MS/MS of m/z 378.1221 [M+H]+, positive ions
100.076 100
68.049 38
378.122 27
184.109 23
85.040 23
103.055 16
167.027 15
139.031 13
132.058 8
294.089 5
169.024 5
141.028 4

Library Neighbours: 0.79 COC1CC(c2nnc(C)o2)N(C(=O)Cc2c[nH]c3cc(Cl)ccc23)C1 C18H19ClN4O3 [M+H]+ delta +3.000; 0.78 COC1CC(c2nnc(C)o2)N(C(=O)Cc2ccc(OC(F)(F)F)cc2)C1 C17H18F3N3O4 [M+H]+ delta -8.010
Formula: C18H20ClN3O4
Rdbe: 10
Groups: amide; methoxy; benzene ring; pyrrolidine; aryl chloride
Smiles: COC1CC(c2nnc(C)o2)N(C(=O)C2COc3ccc(Cl)cc3C2)C1
Instrument: Bruker timsTOF Pro 2
Collision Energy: 20/40/60 eV combined
Ccs: 180.1
